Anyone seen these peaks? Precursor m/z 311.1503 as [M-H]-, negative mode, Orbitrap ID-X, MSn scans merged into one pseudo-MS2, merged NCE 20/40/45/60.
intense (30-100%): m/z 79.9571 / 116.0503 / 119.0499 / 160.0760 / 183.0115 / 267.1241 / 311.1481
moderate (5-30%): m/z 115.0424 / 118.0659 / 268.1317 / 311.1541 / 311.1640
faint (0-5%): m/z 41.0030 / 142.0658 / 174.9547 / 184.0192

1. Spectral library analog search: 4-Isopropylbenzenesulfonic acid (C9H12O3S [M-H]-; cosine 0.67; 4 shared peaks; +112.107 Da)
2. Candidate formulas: C16H24O6 (+0.9 ppm), C17H20N4O2 (-3.4 ppm), C8H22FN8O2P (-3.7 ppm), C15H19F3N4 (+4.5 ppm); 16 CHNOPSFCl formulas within 5 ppm
3. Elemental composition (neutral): C17H20N4O2
4. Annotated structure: CC(=O)N1CCc2cc(C(=O)Nc3c(C)c(C)nn3C)ccc21
